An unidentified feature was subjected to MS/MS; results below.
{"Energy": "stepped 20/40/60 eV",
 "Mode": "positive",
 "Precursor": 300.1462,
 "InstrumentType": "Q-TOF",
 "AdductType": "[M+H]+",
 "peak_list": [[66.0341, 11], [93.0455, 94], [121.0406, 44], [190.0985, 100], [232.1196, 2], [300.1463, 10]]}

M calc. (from [M+H]+): 300.1462 - 1.0073 = 299.1389 Da
Mass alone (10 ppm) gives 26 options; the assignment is C15H17N5O2, error +2.3 ppm, RDBE 10.
Fragment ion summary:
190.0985 C10H12N3O+, loss of C5H6N2O
121.0406 C6H5N2O+, loss of C9H13N3O
93.0455 C5H5N2+, loss of C10H13N3O2
66.0341 C4H4N+, loss of C11H14N4O2
Solution: 2-[2-(5-cyclopropyl-1,2,4-oxadiazol-3-yl)pyrrolidine-1-carbonyl]-5-methylpyrazine (C15H17N5O2), SMILES c1nc(C)cnc1C(=O)N1CCCC1c1noc(C2CC2)n1.
